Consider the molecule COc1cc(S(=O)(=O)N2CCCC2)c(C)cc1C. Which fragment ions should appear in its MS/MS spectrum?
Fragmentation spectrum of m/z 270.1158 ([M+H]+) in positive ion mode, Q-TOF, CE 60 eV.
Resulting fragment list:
	77.039=35 C6H5+
	79.055=13
	91.055=100 C7H7+
	103.055=17 C8H7+
	105.071=7 C8H9+
	119.050=4 C8H7O+
	120.058=10 C8H8O+
	135.082=3 C9H11O+
